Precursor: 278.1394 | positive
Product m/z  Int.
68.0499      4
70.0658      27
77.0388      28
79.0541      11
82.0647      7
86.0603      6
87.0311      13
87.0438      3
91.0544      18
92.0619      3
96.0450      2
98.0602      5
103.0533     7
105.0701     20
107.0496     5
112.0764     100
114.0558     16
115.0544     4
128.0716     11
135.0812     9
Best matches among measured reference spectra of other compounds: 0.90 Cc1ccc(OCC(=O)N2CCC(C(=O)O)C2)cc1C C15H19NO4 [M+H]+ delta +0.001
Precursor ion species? [M+H]+
Possible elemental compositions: C8H19N7O2S (+0.1 ppm), C12H20FNO5 (-1.5 ppm), C15H19NO4 (+2.6 ppm), C16H20FNS (+7.5 ppm), C8H16FN7O3 (+8.1 ppm); 16 CHNOPSFCl formulas within 10 ppm
What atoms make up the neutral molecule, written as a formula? C15H19NO4
Rings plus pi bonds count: 7
Which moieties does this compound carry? carboxylic acid; amide; benzene ring; pyrrolidine
SMILES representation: C1CC(C(=O)O)CN1C(=O)COc1c(C)cccc1C
Which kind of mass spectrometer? Bruker timsTOF Pro 2
Collision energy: 60 eV
CCS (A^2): 166.0
